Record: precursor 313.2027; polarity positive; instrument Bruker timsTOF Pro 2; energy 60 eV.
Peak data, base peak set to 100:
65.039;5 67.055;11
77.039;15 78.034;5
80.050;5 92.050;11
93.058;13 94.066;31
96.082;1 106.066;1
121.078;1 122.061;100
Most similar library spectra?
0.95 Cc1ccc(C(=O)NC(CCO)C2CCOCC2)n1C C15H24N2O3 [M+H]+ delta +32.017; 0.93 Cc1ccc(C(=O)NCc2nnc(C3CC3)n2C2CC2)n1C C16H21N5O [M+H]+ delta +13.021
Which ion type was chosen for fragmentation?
[M+H]+
Exact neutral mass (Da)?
312.1950
Candidate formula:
C18H24N4O
Formula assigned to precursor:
C18H25N4O+
Which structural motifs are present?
amide, tertiary amine, pyridine, piperidine
SMILES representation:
C1CC(NC(=O)c2c(C)ccn2C)CCN1Cc1ccncc1
